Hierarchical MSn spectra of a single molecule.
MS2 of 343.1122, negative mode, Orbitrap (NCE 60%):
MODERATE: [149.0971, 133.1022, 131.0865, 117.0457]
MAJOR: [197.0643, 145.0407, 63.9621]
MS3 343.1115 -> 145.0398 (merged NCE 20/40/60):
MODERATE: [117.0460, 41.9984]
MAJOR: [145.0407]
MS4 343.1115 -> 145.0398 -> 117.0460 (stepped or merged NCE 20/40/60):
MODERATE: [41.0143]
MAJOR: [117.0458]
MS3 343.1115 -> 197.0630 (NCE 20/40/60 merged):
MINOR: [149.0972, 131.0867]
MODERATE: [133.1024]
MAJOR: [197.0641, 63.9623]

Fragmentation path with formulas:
C18H19N2O3S- -(C10H14O2S)-> C8H5N2O- -(CO)-> C7H5N2-
C18H19N2O3S- -(C8H6N2O)-> C10H13O2S-
ADDUCT	[M-H]-
FORMULA	C18H20N2O3S
SMILES	CCC(C)c1ccc(S(=O)(=O)N2CC(=O)Nc3ccccc32)cc1
NAME	4-[(4-sec-butylphenyl)sulfonyl]-3,4-dihydro-2(1H)-quinoxalinone
